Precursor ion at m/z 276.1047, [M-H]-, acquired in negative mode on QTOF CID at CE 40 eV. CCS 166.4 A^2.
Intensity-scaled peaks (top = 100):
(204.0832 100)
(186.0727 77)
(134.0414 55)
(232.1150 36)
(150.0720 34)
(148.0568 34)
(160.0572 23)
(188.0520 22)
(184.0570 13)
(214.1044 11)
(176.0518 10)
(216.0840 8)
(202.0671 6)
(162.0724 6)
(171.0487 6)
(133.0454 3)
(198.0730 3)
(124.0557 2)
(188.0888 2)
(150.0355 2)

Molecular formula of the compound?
C15H16FNO3
SMILES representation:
O=C(O)C1Cc2cc(F)ccc2N(C(=O)C2CCC2)C1
